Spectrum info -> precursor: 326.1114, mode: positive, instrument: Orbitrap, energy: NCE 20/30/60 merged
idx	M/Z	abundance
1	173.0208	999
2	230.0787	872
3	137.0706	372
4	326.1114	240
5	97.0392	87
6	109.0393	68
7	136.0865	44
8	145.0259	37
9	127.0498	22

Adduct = [M+H]+
Precursor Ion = C15H15F3N3O2+
Fragments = 230.0787 C11H11F3NO+; 173.0208 C8H4F3O+; 137.0706 C7H9N2O+; 109.0393 C5H5N2O+; 97.0392 C4H5N2O+
Formula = C15H14F3N3O2
Rdbe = 9
Groups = amide, benzene ring, trifluoromethyl
Smiles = O=C(NCCCn1ncccc1=O)c1ccc(C(F)(F)F)cc1
